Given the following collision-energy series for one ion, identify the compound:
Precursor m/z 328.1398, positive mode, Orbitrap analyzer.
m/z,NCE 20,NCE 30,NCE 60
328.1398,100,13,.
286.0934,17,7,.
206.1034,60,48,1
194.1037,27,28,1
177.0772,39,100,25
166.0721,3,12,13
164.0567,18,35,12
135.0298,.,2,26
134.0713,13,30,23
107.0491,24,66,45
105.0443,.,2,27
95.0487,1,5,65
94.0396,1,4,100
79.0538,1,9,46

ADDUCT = [M+H]+
FRAGMENTS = 286.0934 C13H12N5O3+; 206.1034 C9H12N5O+; 194.1037 C8H12N5O+; 177.0772 C8H9N4O+; 166.0721 C6H8N5O+; 164.0567 C6H6N5O+; 135.0298 C5H3N4O+; 107.0491 C7H7O+
FORMULA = C16H17N5O3
SMILES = CC(C)n1nccc1-c1nnc(NC(=O)COc2ccccc2)o1
